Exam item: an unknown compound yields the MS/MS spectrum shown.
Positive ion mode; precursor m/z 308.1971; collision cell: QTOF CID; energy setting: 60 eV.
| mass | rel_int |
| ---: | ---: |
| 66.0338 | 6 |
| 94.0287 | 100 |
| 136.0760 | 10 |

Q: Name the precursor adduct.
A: [M+H]+
Q: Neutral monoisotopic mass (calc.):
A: 307.1896
Q: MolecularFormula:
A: C16H25N3O3
Q: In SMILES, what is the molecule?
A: COCCN1CCCN(C(=O)c2cccn2C(C)C)CC1=O
